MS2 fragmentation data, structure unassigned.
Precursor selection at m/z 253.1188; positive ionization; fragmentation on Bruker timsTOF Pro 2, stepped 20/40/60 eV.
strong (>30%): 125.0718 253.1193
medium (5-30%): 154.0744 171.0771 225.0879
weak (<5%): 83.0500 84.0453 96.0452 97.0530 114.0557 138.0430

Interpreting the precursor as [M+H]+ gives M = 253.1188 - 1.0073, i.e. 252.1115 Da.
With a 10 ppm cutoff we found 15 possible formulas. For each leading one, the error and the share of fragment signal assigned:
C12H16N2O4 +2.0 ppm, 97%
C10H18F2N2OS +2.9 ppm, 87%
C10H13FN6O -7.8 ppm, 53%
m/z 154.0744 -> C7H10N2O2+ (from C12H16N2O4); no match within C10H18F2N2OS.
Scoring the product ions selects C12H16N2O4 (mass error +2.0 ppm, RDBE 6).
So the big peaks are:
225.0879 C10H13N2O4+, loss of ethylene (C2H4)
171.0771 C7H11N2O3+, loss of C5H6O
154.0744 C7H10N2O2+, loss of C5H7O2
125.0718 C6H9N2O+, loss of C6H8O3
Interpreted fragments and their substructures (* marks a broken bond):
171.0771 *OCc1cc(=O)n(C)c(=O)n1C
154.0744 *Cc1cc(=O)n(C)c(=O)n1C
The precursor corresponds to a C12H16N2O4 species with structure Cn1c(COC(=O)C2CCC2)cc(=O)n(C)c1=O.
